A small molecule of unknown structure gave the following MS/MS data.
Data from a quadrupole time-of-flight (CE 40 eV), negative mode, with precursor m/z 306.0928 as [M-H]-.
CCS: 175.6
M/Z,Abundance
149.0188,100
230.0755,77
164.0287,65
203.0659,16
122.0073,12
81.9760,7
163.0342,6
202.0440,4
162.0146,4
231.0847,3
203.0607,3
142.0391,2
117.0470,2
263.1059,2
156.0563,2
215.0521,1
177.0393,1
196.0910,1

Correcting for [M-H]-, the parent compound comes out at 306.0928 + 1.0073 = 307.1001 Da.
49 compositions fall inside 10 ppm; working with C14H17N3O3S (+3.3 ppm; RDBE 8).
Fragment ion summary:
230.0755 C12H12N3S-, loss of C2H4O3
203.0659 C11H11N2S-, loss of C3H5NO3
164.0287 C7H6N3S-, loss of C7H10O3
163.0342 C8H7N2S-, loss of C6H9NO3
149.0188 C7H5N2S-, loss of C7H11NO3
Possible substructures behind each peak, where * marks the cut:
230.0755 *CC1(*)CCN(c2ncnc3c(C)csc23)C1
164.0287 *N(*)c1ncnc2c(C)csc12
149.0188 *c1ncnc2c(C)csc12
The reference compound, COCC1(C(=O)O)CCN(c2ncnc3c(C)csc23)C1, has the formula C14H17N3O3S.
